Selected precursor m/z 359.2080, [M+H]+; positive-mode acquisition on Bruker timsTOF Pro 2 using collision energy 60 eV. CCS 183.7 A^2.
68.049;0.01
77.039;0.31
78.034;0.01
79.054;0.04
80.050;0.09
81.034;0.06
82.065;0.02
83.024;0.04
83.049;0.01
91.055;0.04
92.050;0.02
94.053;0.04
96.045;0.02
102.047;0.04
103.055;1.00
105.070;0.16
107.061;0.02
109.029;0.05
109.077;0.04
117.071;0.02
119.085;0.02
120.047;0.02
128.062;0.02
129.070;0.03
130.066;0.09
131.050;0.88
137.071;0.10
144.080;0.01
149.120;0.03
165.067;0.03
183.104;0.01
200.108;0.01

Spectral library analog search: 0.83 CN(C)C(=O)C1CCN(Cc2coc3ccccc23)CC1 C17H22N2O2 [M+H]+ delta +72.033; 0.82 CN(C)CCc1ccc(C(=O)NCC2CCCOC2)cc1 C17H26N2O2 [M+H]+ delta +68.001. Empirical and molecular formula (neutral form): C19H26N4O3. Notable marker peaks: 91.055 = benzyl/tropylium; 77.039 = phenyl. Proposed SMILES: Cc1noc(C2(NC(=O)c3ccc(CCN(C)C)cc3)CCOCC2)n1.
